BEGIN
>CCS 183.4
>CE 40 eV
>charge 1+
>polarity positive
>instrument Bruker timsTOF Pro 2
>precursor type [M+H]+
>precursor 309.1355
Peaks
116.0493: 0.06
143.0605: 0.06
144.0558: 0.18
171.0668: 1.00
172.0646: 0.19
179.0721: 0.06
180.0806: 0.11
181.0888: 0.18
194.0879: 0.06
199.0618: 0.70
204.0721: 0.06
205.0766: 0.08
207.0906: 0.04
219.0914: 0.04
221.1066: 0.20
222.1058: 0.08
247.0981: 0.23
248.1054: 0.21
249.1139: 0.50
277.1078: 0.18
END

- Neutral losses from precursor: CH4O (methanol) to 277.1078
- Which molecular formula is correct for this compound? C17H16N4O2
- SMILES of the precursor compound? COC(C(=O)Nc1cccc(-c2nnc[nH]2)c1)c1ccccc1
